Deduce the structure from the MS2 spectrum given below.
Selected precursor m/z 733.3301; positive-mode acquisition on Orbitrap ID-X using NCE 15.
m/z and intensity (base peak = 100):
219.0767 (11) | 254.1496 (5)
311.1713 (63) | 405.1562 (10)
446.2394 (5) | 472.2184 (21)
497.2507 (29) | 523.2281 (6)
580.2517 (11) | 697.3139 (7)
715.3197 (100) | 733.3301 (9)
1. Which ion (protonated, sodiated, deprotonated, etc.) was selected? [M+H]+
2. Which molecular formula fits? C36H44N8O9
3. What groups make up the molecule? lactam, phenol, alcohol, benzene ring, indole, pyrrolidine
4. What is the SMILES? c1cc(C(O)C2NC(=O)CNC(=O)C(C(C)C)NC(=O)CNC(=O)C3CCCN3C(=O)C(Cc3c[nH]c4ccccc34)NC(=O)CNC2=O)ccc1O
